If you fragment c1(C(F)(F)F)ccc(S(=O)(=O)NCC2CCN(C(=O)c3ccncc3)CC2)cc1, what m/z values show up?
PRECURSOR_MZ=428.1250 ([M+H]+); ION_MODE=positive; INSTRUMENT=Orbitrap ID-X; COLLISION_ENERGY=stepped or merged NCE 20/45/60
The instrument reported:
51.0226, 4; 78.0334, 25; 79.0412, 54; 80.0490, 100; 94.0648, 4; 96.0440, 5; 96.0803, 45; 106.0283, 56; 107.0361, 27; 108.0440, 3; 111.0310, 7; 127.0347, 3; 189.1019, 3; 428.1252, 51
